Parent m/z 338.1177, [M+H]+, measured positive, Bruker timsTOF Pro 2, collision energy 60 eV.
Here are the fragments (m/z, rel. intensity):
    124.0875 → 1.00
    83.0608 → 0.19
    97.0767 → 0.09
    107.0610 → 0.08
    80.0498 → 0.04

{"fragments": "124.0875 C6H10N3+; 107.0610 C6H7N2+; 97.0767 C5H9N2+; 80.0498 C5H6N+", "formula": "C15H19N3O4S", "rdbe": "8", "groups": "ester; methoxy; aniline nitrogen; sulfonamide; benzene ring; pyrazole", "smiles": "COC(=O)c1cccc(S(=O)(=O)Nc2c(C)c(C)nn2C)c1C"}
